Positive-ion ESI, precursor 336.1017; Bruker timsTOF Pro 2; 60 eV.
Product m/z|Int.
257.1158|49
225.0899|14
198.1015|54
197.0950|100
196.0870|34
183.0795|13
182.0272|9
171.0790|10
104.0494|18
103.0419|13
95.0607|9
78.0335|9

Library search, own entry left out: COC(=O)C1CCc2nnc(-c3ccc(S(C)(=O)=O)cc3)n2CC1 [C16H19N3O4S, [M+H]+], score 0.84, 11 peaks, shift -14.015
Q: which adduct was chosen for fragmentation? [M+H]+
What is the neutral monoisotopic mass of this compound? 335.0940
What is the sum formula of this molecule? C15H17N3O4S
Proposed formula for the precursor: C15H18N3O4S+
Peak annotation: 257.1158 C14H15N3O2+; 198.1015 C12H12N3+; 196.0870 C12H10N3+
Which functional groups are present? ester, sulfone, methoxy, benzene ring
Can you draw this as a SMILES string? COC(=O)C1CCc2nnc(-c3ccc(S(C)(=O)=O)cc3)n2C1
